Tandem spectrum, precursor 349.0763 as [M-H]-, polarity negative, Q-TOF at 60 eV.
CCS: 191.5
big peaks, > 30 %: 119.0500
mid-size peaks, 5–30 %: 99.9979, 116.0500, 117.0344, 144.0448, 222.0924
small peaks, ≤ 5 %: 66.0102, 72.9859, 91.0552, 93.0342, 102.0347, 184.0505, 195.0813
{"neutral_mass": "350.0837", "precursor_ion": "C18H13N4O2S-", "fragments": "222.0924 C15H12NO-, 144.0448 C9H6NO-, 119.0500 C8H7O-, 117.0344 C8H5O-, 116.0500 C8H6N-, 99.9979 C2H2N3S-", "formula": "C18H14N4O2S", "rdbe": "14", "groups": "urea, benzene ring, furan", "smiles": "O=C(Nc1nncs1)NC(c1ccccc1)c1cc2ccccc2o1"}
